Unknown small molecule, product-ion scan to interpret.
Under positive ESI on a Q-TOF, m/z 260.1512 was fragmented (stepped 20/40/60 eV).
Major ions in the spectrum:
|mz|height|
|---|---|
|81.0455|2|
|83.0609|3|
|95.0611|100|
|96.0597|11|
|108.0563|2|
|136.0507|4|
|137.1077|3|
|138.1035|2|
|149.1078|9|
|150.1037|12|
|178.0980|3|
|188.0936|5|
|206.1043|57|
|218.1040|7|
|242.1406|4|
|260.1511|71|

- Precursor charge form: [M+H]+
- From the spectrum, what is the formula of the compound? C13H17N5O
- Groups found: amide, pyrazole
- Please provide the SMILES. Cc1cnn(CC(=O)Nc2cnn(CC3CC3)c2)c1
